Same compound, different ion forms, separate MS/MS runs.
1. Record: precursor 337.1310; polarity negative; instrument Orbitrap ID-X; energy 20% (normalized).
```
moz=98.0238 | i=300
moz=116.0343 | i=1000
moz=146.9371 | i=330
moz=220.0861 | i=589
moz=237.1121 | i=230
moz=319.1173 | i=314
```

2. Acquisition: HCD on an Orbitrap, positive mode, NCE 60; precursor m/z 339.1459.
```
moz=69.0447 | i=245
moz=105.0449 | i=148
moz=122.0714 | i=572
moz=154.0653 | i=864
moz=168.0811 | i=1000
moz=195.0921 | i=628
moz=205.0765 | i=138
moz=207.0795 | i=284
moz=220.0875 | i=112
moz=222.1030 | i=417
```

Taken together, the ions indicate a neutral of 338.1383 from 337.1310 as [M-H]-, 338.1386 from 339.1459 as [M+H]+.
Molecular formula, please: C18H18N4O3. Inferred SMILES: O=C(O)CCC(=O)N1CCc2[nH]cnc2C1c1cccc2[nH]ccc12.
